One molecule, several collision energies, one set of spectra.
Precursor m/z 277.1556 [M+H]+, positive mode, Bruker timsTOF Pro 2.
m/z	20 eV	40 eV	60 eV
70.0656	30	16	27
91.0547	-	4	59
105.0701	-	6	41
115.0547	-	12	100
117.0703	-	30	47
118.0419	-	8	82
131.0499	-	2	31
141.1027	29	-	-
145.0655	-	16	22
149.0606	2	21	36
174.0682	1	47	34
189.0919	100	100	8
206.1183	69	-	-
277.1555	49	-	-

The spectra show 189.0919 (C12H13O2+) as the strongest signal at low energy, with 115.0547 (C9H7+) taking its place at high energy.
Suggest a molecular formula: C15H20N2O3. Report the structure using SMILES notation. CCNC(=O)N1CCCC1c1cccc2c1OCCO2.
